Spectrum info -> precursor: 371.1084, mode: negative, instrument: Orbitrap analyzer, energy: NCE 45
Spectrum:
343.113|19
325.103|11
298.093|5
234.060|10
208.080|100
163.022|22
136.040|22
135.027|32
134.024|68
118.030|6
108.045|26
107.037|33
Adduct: [M-H]-
Formula: C19H20N2O4S
Precursor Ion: C19H19N2O4S-
Groups: amide; benzene ring; thiophene
Smiles: c1(NC(=O)C2CCc3sc(C(=O)N(C)C)cc3C2)ccc2c(c1)OCO2
Name: N5-(2H-1,3-BENZODIOXOL-5-YL)-N2,N2-DIMETHYL-4,5,6,7-TETRAHYDRO-1-BENZOTHIOPHENE-2,5-DICARBOXAMIDE
